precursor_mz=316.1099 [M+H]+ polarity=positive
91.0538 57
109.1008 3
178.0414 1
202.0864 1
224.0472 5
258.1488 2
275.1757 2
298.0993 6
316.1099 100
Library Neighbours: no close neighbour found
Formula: C18H18ClNO2
Precursor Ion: C18H19ClNO2+
Fragments: 298.0993 C18H17ClNO+; 224.0472 C11H11ClNO2+; 91.0538 C7H7+
Diagnostic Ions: 91.0538 = benzyl/tropylium
Smiles: O=C(O)C1CN(Cc2ccccc2)CC1c1ccc(Cl)cc1
Instrument: Orbitrap ID-X
Collision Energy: 20% (normalized)
